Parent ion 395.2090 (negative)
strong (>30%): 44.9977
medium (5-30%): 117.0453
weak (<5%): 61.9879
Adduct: [M+HCOO]-
Neutral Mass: 350.2107
Formula: C21H26N4O
Fragments: 117.0453 C7H5N2-
Groups: amide; primary amine; benzene ring; imidazole
Smiles: CC(C)(C)C(N)C(=O)NCc1cccc(Cn2cnc3ccccc32)c1
Instrument: Orbitrap ID-X
Collision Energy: NCE 60
